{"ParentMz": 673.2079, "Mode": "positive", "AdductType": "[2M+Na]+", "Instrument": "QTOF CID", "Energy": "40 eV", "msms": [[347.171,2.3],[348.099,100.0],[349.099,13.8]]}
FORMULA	C14H19N3O4S
PRECURSOR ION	C28H38N6NaO8S2+
FRAGMENTS	348.099 C14H19N3NaO4S+
